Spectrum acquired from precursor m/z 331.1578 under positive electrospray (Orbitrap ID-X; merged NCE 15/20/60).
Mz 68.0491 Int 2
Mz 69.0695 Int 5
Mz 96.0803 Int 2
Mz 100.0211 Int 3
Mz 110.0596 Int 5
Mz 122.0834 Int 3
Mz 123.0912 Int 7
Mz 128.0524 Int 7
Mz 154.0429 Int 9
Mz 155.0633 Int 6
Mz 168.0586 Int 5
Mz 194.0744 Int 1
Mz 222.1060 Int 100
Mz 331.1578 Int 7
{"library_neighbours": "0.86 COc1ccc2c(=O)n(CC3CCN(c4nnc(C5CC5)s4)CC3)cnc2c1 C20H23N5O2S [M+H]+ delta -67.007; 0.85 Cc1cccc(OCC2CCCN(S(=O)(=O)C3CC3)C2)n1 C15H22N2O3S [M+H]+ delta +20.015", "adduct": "[M+H]+", "formula": "C17H22N4OS", "precursor_ion": "C17H23N4OS+", "groups": "pyridine; piperidine", "name": "4-{[1-(3-cyclopropyl-1,2,4-thiadiazol-5-yl)piperidin-4-yl]methoxy}-3-methylpyridine", "smiles": "Cc1cnccc1OCC1CCN(c2nc(C3CC3)ns2)CC1"}
